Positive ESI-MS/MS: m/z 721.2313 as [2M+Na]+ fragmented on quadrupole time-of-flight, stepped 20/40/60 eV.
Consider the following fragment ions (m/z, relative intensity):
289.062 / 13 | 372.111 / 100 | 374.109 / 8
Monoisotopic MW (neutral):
349.1209
Molecular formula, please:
C15H19N5O3S
Compute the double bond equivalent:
9
Tentative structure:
CCN(C(=O)CS(=O)(=O)Cc1nnnn1C1CC1)c1ccccc1
